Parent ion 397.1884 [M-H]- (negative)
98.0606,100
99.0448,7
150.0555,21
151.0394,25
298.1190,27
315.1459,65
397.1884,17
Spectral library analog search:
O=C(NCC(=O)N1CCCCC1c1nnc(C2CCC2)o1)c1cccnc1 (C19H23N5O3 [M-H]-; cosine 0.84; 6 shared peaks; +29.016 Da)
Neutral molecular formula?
C21H26N4O4
Formula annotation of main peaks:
315.1459 C16H19N4O3-; 298.1190 C16H16N3O3-; 150.0555 C8H8NO2-; 98.0606 C5H8NO-
Elucidated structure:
n1nc(C2CCC2)oc1C1CCCCN1C(=O)CNC(=O)c1cccc(OC)c1
MS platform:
Orbitrap ID-X
Collision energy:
NCE 20
